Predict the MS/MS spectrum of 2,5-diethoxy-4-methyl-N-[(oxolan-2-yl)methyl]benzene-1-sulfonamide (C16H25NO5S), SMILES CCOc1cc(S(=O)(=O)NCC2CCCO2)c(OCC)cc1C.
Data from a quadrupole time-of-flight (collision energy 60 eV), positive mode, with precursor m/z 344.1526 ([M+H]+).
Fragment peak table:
77.0386 | 64; 79.0540 | 45; 91.0544 | 67; 95.0491 | 37; 105.0701 | 39; 107.0493 | 29; 108.0570 | 27; 111.0445 | 83; 123.0444 | 100; 124.0519 | 83; 136.0522 | 81; 139.0395 | 45
